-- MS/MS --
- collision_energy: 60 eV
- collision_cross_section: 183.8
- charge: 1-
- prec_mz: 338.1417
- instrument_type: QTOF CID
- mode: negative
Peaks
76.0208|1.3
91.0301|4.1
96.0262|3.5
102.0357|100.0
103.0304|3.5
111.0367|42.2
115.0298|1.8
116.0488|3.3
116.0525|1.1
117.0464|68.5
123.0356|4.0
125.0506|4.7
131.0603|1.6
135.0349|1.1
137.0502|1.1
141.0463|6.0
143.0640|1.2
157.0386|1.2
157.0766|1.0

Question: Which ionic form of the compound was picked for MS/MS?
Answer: [M-H]-
Question: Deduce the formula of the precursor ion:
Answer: C18H17FN5O-
Question: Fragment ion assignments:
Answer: 141.0463 C9H5N2-, 125.0506 C6H6FN2-, 123.0356 C6H4FN2-, 117.0464 C7H5N2-, 111.0367 C5H4FN2-, 103.0304 C6H3N2-, 96.0262 C5H3FN-, 91.0301 C5H3N2-
Question: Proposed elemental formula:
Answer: C18H18FN5O
Question: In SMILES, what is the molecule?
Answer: N#Cc1ccc(NCC(=O)N2CCN(c3ccc(F)cn3)CC2)cc1
